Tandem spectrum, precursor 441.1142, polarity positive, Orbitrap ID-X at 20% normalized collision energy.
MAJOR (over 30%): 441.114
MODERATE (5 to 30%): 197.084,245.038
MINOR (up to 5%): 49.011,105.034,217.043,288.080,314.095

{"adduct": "[M+H]+", "formula": "C22H21ClN4O2S", "smiles": "O=C(Nc1nc(CC(=O)N2CCN(c3ccccc3Cl)CC2)cs1)c1ccccc1"}
